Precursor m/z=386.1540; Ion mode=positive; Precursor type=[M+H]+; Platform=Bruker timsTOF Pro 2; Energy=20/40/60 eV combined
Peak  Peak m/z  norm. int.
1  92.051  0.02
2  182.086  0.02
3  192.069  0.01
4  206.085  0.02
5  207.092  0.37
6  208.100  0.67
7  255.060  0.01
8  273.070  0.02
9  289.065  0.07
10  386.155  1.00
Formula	C20H23N3O3S
Rdbe	11
Smiles	c1ccc(S(=O)(=O)N2CC(C)OC(C)C2)cc1-c1cn2ccc(C)cc2n1
